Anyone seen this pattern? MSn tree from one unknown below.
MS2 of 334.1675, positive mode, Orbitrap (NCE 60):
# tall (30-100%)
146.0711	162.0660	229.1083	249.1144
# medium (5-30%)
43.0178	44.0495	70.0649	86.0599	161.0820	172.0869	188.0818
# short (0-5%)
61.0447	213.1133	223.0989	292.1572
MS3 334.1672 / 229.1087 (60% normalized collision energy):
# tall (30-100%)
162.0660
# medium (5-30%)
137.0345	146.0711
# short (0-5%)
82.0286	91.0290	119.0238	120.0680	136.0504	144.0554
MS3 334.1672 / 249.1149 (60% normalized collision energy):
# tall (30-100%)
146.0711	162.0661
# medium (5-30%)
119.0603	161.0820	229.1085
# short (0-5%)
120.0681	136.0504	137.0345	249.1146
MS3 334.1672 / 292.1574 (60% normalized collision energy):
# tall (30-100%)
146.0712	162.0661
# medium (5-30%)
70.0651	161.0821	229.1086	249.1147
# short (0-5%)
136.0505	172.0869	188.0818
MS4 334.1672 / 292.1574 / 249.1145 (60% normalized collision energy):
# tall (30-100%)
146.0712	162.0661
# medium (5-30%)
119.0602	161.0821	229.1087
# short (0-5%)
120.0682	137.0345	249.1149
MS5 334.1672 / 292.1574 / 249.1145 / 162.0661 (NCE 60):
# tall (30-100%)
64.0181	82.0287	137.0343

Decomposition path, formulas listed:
C16H21FN5O2+, minus C4H8FNO gives C12H13N4O+
C16H21FN5O2+, minus C4H7NO gives C12H14FN4O+
C16H21FN5O2+, minus C2H2O gives C14H19FN5O+, minus C2H5N gives C12H14FN4O+
The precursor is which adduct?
[M+H]+
What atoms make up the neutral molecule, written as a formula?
C16H20FN5O2
Structural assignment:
c1(C(C)(C)F)nc(-c2ccnc(N3CCN(C(C)=O)CC3)c2)no1
